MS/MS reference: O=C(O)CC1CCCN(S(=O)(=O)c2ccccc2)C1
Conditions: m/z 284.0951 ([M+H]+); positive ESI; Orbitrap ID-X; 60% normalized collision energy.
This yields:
tall [>30%]: 95.0487
medium [5-30%]: 53.0384 68.0491 77.0382 83.0725 96.0804
short [<5%]: 79.0540 82.0647 141.0003
